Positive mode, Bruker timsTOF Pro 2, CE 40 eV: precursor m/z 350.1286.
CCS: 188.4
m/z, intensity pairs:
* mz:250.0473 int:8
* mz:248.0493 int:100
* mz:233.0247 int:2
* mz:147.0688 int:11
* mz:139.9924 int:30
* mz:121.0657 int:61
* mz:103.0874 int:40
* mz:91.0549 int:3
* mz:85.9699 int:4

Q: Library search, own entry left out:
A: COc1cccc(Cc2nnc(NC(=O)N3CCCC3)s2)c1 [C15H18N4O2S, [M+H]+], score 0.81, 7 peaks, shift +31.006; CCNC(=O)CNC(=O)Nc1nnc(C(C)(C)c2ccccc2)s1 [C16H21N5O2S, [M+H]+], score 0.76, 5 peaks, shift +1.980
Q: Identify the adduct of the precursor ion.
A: [M+H]+
Q: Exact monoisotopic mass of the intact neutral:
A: 349.1209
Q: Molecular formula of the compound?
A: C15H19N5O3S
Q: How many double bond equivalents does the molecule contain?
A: 9
Q: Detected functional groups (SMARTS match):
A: amide, methoxy, urea, benzene ring
Q: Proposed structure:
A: CCNC(=O)CNC(=O)Nc1nnc(Cc2cccc(OC)c2)s1
